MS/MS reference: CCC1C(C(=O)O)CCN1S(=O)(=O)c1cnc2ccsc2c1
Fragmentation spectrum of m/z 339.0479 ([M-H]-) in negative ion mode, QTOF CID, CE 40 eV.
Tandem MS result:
big peaks (30-100%): [134.007,197.969]
mid-size peaks (5-30%): [149.018,212.980,295.059]
small peaks (0-5%): [180.966]
